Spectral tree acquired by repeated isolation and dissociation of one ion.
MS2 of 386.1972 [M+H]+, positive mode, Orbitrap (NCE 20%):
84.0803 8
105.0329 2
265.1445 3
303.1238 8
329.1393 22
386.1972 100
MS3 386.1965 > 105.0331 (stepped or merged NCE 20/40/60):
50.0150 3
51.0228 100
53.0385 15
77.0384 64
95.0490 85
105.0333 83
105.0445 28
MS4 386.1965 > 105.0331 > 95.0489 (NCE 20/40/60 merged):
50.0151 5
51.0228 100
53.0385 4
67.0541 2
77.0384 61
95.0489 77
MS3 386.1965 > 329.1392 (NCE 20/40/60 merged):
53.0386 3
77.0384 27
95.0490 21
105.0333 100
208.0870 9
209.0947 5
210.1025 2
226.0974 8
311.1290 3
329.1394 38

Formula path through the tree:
C23H24N5O+ -(C3H7N)-> C20H17N4O+
- Formula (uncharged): C23H23N5O
- Output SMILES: Cc1ccc2nc(N3CCN(C)CC3)c(-c3noc(-c4ccccc4)n3)cc2c1
